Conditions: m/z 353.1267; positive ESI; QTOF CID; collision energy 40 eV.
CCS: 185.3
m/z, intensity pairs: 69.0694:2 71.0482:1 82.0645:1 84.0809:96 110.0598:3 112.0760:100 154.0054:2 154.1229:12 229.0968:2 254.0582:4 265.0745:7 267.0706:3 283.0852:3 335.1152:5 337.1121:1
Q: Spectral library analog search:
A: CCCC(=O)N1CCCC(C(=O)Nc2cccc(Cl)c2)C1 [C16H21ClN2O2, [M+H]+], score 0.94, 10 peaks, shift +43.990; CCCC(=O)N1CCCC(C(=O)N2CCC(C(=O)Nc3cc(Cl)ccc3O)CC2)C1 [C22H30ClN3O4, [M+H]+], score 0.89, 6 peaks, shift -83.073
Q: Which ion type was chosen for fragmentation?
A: [M+H]+
Q: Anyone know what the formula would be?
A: C17H21ClN2O4
Q: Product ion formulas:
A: 335.1152 C17H20ClN2O3+, 283.0852 C13H16ClN2O3+, 265.0745 C13H14ClN2O2+, 254.0582 C12H13ClNO3+, 154.1229 C9H16NO+, 112.0760 C6H10NO+, 110.0598 C6H8NO+, 84.0809 C5H10N+
Q: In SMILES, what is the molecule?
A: CCCC(=O)N1CCCC(C(=O)Nc2ccc(Cl)c(C(=O)O)c2)C1
